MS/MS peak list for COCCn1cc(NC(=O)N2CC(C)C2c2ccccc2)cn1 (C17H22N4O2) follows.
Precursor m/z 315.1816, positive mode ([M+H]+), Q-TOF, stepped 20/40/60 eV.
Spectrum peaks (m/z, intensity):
abundant (> 30 %) at m/z 197.104, 168.078.
less abundant (5–30 %) at m/z 315.183, 136.052, 109.041.
low abundance (≤ 5 %) at m/z 180.078, 110.037, 91.055, 81.046.
Ion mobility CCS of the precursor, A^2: 181.2
